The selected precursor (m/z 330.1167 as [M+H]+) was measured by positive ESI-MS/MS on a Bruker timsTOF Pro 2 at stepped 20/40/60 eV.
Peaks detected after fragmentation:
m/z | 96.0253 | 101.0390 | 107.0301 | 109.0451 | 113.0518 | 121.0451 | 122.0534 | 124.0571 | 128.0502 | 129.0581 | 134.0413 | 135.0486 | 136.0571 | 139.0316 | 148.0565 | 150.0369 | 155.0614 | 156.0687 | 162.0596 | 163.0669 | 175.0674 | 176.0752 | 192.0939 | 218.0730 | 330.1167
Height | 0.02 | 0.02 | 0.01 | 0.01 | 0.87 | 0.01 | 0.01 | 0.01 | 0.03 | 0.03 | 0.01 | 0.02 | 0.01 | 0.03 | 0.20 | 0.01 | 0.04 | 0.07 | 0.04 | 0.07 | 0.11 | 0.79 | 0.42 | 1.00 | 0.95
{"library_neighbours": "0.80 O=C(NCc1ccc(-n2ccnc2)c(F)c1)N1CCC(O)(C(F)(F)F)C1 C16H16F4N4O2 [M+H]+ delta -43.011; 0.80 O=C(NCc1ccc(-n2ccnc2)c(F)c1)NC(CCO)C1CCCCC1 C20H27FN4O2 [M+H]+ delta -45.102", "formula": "C16H13F2N5O", "fragments": "218.0730 C11H9FN3O+; 163.0669 C9H8FN2+", "smiles": "c1cc(NC(=O)NCc2ccc(-n3ccnc3)c(F)c2)c(F)cn1"}
